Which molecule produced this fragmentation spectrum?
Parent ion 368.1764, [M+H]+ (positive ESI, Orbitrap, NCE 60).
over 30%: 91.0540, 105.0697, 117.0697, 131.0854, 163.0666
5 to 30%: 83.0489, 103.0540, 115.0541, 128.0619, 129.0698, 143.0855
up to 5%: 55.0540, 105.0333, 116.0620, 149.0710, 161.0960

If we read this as [M+H]+, the neutral should be 368.1764 - 1.0073 = 367.1691 Da.
formula_candidates=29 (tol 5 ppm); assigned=C21H22FN3O2; error=-1.3 ppm; rdbe=12
Identify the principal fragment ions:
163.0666 C9H8FN2+, loss of C12H15NO2
143.0855 C11H11+, loss of C10H12FN3O2
131.0854 C10H11+, loss of C11H12FN3O2
117.0697 C9H9+, loss of C12H14FN3O2
115.0541 C9H7+, loss of C12H16FN3O2
105.0697 C8H9+, loss of C13H14FN3O2
103.0540 C8H7+, loss of C13H16FN3O2
91.0540 C7H7+, loss of C14H16FN3O2
83.0489 C5H7O+, loss of C16H16FN3O
These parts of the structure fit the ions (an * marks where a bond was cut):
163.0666 *Cc1nc2cc(F)ccc2n1C
83.0489 *C1(*)CCOCC1
The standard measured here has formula C21H22FN3O2 and structure Cn1c(CNC(=O)C2(c3ccccc3)CCOCC2)nc2cc(F)ccc21.
